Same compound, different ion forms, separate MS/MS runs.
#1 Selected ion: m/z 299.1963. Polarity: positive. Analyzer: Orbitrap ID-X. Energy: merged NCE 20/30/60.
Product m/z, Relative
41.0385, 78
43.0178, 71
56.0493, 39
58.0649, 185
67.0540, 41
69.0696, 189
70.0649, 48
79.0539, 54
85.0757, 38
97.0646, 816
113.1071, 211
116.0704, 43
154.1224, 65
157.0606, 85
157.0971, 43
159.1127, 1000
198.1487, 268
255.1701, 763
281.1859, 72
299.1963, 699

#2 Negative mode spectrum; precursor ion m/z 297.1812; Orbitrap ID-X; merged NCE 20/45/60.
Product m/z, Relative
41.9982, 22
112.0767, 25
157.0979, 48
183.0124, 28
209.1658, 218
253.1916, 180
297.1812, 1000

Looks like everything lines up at 298.1890 from 299.1963 as [M+H]+, 298.1885 from 297.1812 as [M-H]- neutral.
{"formula": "C15H26N2O4", "fragments": "from the [M-H]- precursor, 253.1916 C14H25N2O2-, 209.1658 C12H21N2O-, 157.0979 C7H13N2O2-", "smiles": "CC1OC(C)C(C(=O)N2CCCN(CC(=O)O)CC2)C1C"}
